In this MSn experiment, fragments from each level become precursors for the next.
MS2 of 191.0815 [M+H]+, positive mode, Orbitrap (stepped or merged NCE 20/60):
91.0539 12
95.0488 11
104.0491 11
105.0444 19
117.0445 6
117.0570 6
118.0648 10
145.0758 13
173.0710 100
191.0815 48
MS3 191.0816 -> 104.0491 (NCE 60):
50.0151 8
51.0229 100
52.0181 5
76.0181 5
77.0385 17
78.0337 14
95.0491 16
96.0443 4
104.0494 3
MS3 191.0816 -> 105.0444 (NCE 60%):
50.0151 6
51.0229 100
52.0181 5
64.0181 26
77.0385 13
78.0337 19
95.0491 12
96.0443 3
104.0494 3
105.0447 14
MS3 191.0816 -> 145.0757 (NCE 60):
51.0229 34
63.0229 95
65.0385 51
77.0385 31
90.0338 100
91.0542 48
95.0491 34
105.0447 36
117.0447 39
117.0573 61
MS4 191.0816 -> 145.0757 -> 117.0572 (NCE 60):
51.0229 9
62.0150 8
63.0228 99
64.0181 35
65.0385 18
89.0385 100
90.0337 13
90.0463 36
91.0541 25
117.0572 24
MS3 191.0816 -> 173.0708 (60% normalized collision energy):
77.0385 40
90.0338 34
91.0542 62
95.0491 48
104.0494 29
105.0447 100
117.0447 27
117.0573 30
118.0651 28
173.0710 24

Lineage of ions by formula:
C10H11N2O2+ -(CH2O2)-> C9H9N2+ -(CH2N)-> C8H7N+
C10H11N2O2+ -(H2O)-> C10H9N2O+
{"formula": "C10H10N2O2", "smiles": "Cc1cc(C)n2ccc(C(=O)O)c2n1"}
